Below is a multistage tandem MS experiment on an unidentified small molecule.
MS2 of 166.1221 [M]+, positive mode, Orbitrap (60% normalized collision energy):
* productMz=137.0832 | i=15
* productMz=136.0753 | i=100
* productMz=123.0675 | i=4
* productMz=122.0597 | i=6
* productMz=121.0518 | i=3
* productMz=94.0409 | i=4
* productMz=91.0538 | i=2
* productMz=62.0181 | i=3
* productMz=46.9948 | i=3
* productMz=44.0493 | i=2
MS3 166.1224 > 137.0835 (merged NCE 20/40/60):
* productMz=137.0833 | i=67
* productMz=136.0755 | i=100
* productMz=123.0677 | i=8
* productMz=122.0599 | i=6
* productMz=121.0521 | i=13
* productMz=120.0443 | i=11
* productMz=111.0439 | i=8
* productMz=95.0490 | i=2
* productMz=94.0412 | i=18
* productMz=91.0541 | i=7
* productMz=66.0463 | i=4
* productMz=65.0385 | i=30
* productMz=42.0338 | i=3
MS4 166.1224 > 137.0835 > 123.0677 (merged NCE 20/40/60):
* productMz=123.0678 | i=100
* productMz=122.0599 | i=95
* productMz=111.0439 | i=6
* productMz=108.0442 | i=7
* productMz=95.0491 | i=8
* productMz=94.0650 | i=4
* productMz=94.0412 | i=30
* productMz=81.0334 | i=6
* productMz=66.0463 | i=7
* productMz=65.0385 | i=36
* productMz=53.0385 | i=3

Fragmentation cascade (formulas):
C10H16NO+ -(C2H5)-> C8H11NO+ -(CH2)-> C7H9NO+
Which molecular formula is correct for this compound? C10H16NO+
What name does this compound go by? edrophonium
SMILES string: CC[N+](C)(C)c1cccc(O)c1
